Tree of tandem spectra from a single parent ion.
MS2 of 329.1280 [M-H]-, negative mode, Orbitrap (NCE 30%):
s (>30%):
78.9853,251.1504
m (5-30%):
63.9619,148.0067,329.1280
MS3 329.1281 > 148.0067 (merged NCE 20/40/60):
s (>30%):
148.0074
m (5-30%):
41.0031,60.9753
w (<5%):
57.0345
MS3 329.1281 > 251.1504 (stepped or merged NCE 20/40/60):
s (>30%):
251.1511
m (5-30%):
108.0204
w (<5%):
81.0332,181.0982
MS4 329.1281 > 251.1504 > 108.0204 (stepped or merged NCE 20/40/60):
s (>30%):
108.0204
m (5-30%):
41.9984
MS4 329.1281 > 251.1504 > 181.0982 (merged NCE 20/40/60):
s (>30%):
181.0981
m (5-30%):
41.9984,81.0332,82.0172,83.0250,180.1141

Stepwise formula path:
C13H21N4O4S- -(C9H15N3O)-> C4H6NO3S-
C13H21N4O4S- -(CH2O2S)-> C12H19N4O2- -(C8H17NO)-> C4H2N3O-
FORMULA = C13H22N4O4S
SMILES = CN(CC(=O)Nc1cnn(CC2CCOCC2)c1)S(C)(=O)=O
